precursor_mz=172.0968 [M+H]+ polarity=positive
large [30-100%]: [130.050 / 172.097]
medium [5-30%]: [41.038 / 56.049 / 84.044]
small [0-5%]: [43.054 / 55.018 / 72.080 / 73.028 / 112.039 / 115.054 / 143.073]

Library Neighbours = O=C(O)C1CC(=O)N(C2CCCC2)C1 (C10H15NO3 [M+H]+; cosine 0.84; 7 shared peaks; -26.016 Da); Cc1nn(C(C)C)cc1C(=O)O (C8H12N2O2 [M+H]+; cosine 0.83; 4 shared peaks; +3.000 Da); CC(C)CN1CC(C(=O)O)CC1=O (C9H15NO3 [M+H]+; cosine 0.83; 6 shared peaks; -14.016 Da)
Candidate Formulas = C8H13NO3 (-0.1 ppm)
Formula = C8H13NO3
Precursor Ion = C8H14NO3+
Fragments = 130.050 C5H8NO3+; 84.044 C4H6NO+; 56.049 C3H6N+
Smiles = CC(C)N1CC(C(=O)O)CC1=O
Instrument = Orbitrap ID-X
Collision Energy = NCE 15/20/60 merged
